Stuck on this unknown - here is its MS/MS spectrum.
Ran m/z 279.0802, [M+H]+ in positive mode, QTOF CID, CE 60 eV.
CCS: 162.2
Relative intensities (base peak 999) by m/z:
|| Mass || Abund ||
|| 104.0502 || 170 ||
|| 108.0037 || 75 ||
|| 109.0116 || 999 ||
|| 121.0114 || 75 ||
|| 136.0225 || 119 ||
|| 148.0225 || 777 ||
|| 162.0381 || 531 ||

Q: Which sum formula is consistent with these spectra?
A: C13H14N2O3S
Q: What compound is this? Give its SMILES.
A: COC(=O)CNC(=O)CCc1nc2ccccc2s1
Q: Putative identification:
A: methyl 2-[3-(1,3-benzothiazol-2-yl)propanamido]acetate
